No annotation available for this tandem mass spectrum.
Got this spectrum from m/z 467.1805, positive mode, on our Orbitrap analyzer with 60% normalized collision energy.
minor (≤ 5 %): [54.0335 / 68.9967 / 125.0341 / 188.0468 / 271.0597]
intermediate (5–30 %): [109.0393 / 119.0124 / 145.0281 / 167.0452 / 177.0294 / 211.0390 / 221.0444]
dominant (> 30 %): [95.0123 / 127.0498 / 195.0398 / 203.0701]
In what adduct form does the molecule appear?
[M+H]+
Give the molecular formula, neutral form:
C25H26N2O7
functional_groups:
lactam, ketone, methoxy, benzene ring, furan
Structure, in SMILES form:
o1cccc1C(=O)C1=C(O)C(=O)N(c2cc(C)on2)C1c1ccc(OCCC(C)C)c(OC)c1
